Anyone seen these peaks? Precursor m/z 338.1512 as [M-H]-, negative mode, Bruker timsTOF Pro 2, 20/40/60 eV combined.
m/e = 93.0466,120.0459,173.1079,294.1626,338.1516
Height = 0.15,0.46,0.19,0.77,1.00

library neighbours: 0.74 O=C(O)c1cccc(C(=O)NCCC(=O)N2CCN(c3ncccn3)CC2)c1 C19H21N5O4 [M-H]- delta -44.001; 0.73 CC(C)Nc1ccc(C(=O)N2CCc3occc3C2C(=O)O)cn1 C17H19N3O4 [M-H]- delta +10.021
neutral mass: 339.1583
formula: C19H21N3O3
fragments: 294.1626 C18H20N3O-, 173.1079 C11H13N2-, 120.0459 C7H6NO-
neutral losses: CO2 (carbon dioxide) to 294.1626
smiles: O=C(O)c1ccc(C(=O)NCC2CCN(c3ccncc3)CC2)cc1
name: 4-({[1-(pyridin-4-yl)piperidin-4-yl]methyl}carbamoyl)benzoic acid
